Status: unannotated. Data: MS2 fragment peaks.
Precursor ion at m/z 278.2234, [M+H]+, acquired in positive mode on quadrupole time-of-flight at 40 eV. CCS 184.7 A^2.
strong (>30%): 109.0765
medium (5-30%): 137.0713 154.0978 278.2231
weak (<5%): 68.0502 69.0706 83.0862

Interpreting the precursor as [M+H]+ gives M = 278.2234 - 1.0073, i.e. 277.2161 Da.
At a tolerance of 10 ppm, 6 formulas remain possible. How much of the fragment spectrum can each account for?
C13H28FN3O2 -1.6 ppm, 4%
C16H27N3O +2.6 ppm, 99%
C14H32NO2P -3.4 ppm, 4%
C9H24FN9 +8.1 ppm, 4%
Note: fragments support C16H27N3O best. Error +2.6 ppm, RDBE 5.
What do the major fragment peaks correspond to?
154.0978 C7H12N3O+, loss of C9H16
137.0713 C7H9N2O+, loss of C9H19N
109.0765 C6H9N2+, loss of C10H19NO
83.0862 C6H11+, loss of C10H17N3O
Substructure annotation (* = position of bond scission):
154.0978 *NC(=O)Cc1c(C)n[nH]c1C
137.0713 *C(=O)Cc1c(C)n[nH]c1C
109.0765 *Cc1c(C)n[nH]c1C
The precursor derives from 2-(3,5-dimethyl-1H-pyrazol-4-yl)-N-(4-propylcyclohexyl)acetamide (C16H27N3O), SMILES C(C(=O)NC1CCC(CCC)CC1)c1c(C)n[nH]c1C.
